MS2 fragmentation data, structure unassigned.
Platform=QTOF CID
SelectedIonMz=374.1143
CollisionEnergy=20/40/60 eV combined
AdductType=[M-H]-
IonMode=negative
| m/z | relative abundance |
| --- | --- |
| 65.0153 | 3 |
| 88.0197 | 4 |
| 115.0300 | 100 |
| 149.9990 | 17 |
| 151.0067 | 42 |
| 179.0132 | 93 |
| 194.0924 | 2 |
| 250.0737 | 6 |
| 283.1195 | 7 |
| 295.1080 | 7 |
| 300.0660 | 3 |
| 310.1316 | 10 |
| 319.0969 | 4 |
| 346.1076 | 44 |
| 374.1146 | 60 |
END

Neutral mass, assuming [M-H]-: 374.1143 + 1.0073 = 375.1216 Da.
There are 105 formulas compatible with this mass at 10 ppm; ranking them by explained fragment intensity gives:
C16H18ClN7O2 +1.4 ppm, 100%
C13H21N5O6S +0.9 ppm, 98%
C11H15F2N9O4 +0.2 ppm, 97%
C15H18N7O3P +1.9 ppm, 97%
Fragment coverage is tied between C16H18ClN7O2 and C13H21N5O6S; the assignment is C16H18ClN7O2 (+1.4 ppm, RDBE 11).
Candidate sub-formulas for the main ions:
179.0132 C7H4ClN4-, loss of C9H13N3O2
88.0197 C6H2N-, loss of C10H15ClN6O2
The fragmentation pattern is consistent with COCCn1nc(C)c(NC(=O)c2ccc(-n3cnnn3)cc2Cl)c1C, formula C16H18ClN7O2.
